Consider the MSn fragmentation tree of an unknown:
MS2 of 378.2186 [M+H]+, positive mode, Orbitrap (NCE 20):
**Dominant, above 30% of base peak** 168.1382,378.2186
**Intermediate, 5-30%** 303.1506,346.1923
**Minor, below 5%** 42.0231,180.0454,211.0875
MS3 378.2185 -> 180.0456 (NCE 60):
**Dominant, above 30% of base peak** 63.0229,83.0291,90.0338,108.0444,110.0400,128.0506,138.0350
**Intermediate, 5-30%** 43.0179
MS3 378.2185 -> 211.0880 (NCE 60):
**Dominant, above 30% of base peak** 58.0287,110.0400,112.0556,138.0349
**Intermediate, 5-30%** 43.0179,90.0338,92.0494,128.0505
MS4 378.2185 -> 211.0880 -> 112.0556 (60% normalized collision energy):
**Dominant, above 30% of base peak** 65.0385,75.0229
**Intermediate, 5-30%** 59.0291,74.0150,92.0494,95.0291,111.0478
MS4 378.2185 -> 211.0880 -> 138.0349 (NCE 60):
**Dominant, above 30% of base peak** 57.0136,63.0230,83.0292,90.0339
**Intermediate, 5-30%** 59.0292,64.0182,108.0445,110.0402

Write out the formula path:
C20H29FN3O3+ -(C11H22N2O)-> C9H7FNO2+
C20H29FN3O3+ -(C10H17NO)-> C10H12FN2O2+ -(C4H5NO2)-> C6H7FN+
C20H29FN3O3+ -(C10H17NO)-> C10H12FN2O2+ -(C3H7NO)-> C7H5FNO+
formula	C20H28FN3O3
smiles	COCCN1C2CCC1CC(N(C)C(=O)c1ccc(NC(C)=O)c(F)c1)C2
